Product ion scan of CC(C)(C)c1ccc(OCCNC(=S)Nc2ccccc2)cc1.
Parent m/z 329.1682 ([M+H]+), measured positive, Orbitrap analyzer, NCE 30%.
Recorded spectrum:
44.049 49 C2H6N+
94.065 11 C6H8N+
136.022 9 C7H6NS+
138.091 14 C8H12NO+
179.064 100 C9H11N2S+
194.154 28 C12H20NO+
